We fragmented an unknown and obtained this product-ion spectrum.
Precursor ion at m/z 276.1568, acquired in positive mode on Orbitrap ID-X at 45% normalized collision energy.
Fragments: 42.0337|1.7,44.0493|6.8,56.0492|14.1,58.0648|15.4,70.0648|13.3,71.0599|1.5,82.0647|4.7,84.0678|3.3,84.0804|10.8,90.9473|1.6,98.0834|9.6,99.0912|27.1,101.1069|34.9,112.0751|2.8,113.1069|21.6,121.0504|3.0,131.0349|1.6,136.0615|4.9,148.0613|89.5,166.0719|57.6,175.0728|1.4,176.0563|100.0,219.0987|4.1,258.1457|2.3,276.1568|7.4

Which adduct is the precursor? [M+H]+
Elemental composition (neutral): C12H17N7O
Best-matching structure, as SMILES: c12ncn(CC(=O)N3CCNCC3C)c1ncnc2N
